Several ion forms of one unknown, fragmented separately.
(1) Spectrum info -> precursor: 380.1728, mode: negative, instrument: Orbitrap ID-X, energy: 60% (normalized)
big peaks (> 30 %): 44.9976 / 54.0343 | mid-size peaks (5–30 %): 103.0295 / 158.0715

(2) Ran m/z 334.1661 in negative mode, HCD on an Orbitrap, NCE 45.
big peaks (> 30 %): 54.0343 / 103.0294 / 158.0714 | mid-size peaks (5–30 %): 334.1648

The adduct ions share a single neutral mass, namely 335.1746 from 380.1728 as [M+HCOO]-, 335.1734 from 334.1661 as [M-H]-.
FORMULA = C19H21N5O
SMILES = O=C(NCc1cc(-c2cccnc2)nn1C)c1cccc(N(C)C)c1
